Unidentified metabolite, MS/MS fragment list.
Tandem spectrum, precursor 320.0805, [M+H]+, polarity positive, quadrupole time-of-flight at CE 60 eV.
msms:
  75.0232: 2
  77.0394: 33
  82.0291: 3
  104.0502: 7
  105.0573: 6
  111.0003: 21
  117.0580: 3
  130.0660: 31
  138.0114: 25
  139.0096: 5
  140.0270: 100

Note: [M+H]+ assumed; M = 320.0805 - 1.0073 = 319.0732 Da.
Mass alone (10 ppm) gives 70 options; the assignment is C15H14ClN3O3, error +2.7 ppm, RDBE 10.
Given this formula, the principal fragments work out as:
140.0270 C7H7ClN+, loss of C8H8N2O3
138.0114 C7H5ClN+, loss of C8H10N2O3
130.0660 C9H8N+, loss of C6H7ClN2O3
111.0003 C6H4Cl+, loss of C9H11N3O3
105.0573 C7H7N+, loss of C8H8ClN2O3
104.0502 C7H6N+, loss of C8H9ClN2O3
77.0394 C6H5+, loss of C9H10ClN3O3; phenyl
Substructures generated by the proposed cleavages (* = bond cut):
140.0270 *CN(*)c1ccccc1Cl
138.0114 *CN(*)c1ccccc1Cl
111.0003 *c1ccccc1Cl
77.0394 *c1ccccc1*
Everything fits Cc1cc(C(=O)NC2CCN(c3ccccc3Cl)C2=O)on1, a C15H14ClN3O3 molecule.
